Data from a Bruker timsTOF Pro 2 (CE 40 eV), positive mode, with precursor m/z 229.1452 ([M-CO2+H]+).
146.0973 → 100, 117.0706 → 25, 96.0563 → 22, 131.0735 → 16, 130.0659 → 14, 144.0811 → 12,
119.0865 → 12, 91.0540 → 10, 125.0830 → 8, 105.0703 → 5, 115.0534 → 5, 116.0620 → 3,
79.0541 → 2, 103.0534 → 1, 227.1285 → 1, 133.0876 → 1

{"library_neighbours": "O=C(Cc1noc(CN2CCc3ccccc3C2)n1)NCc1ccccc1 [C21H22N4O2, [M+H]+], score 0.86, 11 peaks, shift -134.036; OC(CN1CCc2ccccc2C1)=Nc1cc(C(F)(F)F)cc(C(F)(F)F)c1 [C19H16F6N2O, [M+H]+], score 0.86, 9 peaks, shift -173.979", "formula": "C14H16N4O2", "fragments": "146.0973 C10H12N+, 144.0811 C10H10N+, 131.0735 C9H9N+, 130.0659 C9H8N+, 119.0865 C9H11+, 117.0706 C9H9+, 96.0563 C4H6N3+, 91.0540 C7H7+", "diagnostic_ions": "91.0540 = benzyl/tropylium", "smiles": "Cc1n[nH]c(CN2Cc3ccccc3C(C(=O)O)C2)n1", "name": "2-[(3-methyl-1H-1,2,4-triazol-5-yl)methyl]-1,2,3,4-tetrahydroisoquinoline-4-carboxylic acid"}
